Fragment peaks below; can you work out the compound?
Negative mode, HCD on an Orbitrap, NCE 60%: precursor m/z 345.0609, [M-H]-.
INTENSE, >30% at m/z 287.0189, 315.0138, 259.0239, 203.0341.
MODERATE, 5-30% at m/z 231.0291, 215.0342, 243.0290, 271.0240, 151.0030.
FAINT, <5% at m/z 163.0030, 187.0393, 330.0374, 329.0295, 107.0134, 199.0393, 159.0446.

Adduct [M-H]- -> M = 345.0609 + 1.0073 = 346.0682 Da
61 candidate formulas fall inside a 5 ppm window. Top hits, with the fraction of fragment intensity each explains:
C13H18F4O2S2 -0.7 ppm, 97%
C15H16F2O5S -1.4 ppm, 98%
C17H14O8 -2.0 ppm, 100%
C9H16ClFN4O7 -2.8 ppm, 96%
C17H14O8 (-2.0 ppm, RDBE 11) gives the best fit to the product ions.
Fragments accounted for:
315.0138 C15H7O8-, loss of C2H6
287.0189 C14H7O7-, loss of C3H6O
271.0240 C14H7O6-, loss of C3H6O2
163.0030 C8H3O4-, loss of C9H10O4
151.0030 C7H3O4-, loss of C10H10O4; flavonoid A-ring RDA ion (1,3A-)
Portions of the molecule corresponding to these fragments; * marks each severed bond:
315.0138 *Oc1cc(-c2oc3cc(O)cc(O)c3c(=O)c2O)cc(O*)c1O
Thus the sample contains Syringetin (C17H14O8), drawn as COc1cc(-c2oc3cc(O)cc(O)c3c(=O)c2O)cc(OC)c1O.
